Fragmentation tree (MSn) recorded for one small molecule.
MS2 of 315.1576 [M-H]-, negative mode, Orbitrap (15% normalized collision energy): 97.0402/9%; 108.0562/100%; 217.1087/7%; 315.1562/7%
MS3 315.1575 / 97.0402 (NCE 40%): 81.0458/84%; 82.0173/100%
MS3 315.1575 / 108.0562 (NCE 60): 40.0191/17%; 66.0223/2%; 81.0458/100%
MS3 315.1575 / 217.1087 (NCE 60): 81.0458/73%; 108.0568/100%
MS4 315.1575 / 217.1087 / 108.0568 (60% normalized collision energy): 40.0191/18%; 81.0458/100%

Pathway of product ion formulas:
C15H19N6O2-, minus C11H14N4O gives C4H5N2O-
C15H19N6O2-, minus C10H13N3O2 gives C5H6N3-
C15H19N6O2-, minus C4H6N2O gives C11H13N4O-, minus C6H7NO gives C5H6N3-
{"formula": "C15H20N6O2", "smiles": "n1cc(OC2CCCC2NC(=O)Nc2cnc(C)nc2)cn1C", "name": "rac-3-[(1R,2S)-2-[(1-methyl-1H-pyrazol-4-yl)oxy]cyclopentyl]-1-(2-methylpyrimidin-5-yl)urea"}
